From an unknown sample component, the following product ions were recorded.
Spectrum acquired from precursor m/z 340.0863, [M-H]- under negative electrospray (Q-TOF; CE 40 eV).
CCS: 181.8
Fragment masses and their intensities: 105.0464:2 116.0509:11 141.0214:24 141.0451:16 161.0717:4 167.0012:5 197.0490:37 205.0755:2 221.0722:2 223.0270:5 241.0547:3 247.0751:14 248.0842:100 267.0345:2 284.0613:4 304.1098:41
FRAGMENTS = 304.1098 C18H14N3O2-; 197.0490 C9H10ClN2O-; 141.0214 C6H6ClN2-
NEUTRAL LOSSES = ClH (hydrogen chloride) to 304.1098
FORMULA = C18H16ClN3O2
RDBE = 12
GROUPS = amide; benzene ring; indole; aryl chloride
SMILES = CCC(=O)Nc1ccc(Cl)c(NC(=O)c2cccc3cc[nH]c23)c1
